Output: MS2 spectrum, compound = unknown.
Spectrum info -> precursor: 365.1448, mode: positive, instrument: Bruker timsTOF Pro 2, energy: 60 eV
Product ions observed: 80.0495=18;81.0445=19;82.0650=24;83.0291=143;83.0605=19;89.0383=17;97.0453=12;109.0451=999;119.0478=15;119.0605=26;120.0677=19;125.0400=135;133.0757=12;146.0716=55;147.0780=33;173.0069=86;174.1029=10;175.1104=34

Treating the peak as [M+H]+ leaves a neutral of 365.1448 - 1.0073 = 364.1375 Da.
Formula: C17H21FN4O2S, +1.6 ppm, RDBE 9 (one of 100 candidates at 10 ppm).
How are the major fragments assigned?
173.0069 C7H6FO2S+, loss of C10H16N4
146.0716 C8H8N3+, loss of C9H14FNO2S
109.0451 C7H6F+, loss of C10H16N4O2S; fluorobenzyl
The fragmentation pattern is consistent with Cc1cccc(S(=O)(=O)N2CCC(n3ncc4c3CNC4)CC2)c1F, formula C17H21FN4O2S.
